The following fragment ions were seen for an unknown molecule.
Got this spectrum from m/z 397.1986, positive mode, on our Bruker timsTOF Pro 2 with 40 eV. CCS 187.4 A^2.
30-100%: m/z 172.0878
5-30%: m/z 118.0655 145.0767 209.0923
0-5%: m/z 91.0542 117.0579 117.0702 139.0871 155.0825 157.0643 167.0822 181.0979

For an [M+H]+ ion, the uncharged species has mass 397.1986 - 1.0073 = 396.1913 Da.
Elemental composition C20H24N6O3 (+0.8 ppm, RDBE 12), picked from 87 formulas within 10 ppm.
Main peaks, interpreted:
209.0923 C10H13N2O3+, loss of C10H12N4
172.0878 C10H10N3+, loss of C10H15N3O3
167.0822 C8H11N2O2+, loss of C12H14N4O
118.0655 C8H8N+, loss of C12H17N5O3
Q: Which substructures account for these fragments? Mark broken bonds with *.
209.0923 *C(=O)CCN1C(=O)NC2(CCCC2)C1=O
172.0878 *C(C)c1ccc(-n2cncn2)cc1
167.0822 *CN1C(=O)NC2(CCCC2)C1=O
118.0655 *NC(C)c1ccc(*)cc1
Final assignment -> 3-{2,4-dioxo-1,3-diazaspiro[4.4]nonan-3-yl}-N-{1-[4-(1H-1,2,4-triazol-1-yl)phenyl]ethyl}propanamide, C20H24N6O3, CC(NC(=O)CCN1C(=O)NC2(CCCC2)C1=O)c1ccc(-n2cncn2)cc1
